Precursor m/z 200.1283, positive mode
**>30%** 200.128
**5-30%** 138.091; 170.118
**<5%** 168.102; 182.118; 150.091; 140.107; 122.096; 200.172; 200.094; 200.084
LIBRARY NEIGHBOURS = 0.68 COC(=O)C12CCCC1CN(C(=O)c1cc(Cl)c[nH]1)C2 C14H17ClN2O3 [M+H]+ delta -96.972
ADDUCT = [M+H]+
CANDIDATE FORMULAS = C10H17NO3 (+0.9 ppm)
FORMULA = C10H17NO3
FRAGMENTS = 170.118 C9H16NO2+; 168.102 C9H14NO2+; 138.091 C8H12NO+
SMILES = COCC1(CO)C(=O)C2CCN1CC2
INSTRUMENT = Orbitrap ID-X
COLLISION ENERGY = NCE 20
